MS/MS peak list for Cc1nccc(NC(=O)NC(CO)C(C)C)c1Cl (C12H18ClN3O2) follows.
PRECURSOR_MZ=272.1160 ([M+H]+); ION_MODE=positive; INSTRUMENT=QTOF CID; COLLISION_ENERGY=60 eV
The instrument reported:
**Medium (5 to 30%)** 142.030 127.007 [C5H4ClN2+] 107.061 [C6H7N2+] 81.057 [C5H7N+] 80.049 [C5H6N+]
**Strong (over 30%)** 143.038 [C6H8ClN2+] 108.069 [C6H8N2+]
Collision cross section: 162.5
